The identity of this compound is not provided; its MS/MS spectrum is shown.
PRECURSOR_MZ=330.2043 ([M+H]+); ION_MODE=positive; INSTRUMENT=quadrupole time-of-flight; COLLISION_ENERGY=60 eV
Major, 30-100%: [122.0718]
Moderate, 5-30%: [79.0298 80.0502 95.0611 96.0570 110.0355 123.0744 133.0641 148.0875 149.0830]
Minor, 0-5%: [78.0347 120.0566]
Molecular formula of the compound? C16H23N7O
SMILES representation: CC(C)(C)n1cc(NC(=O)N2CCN(c3ncccn3)CC2)cn1
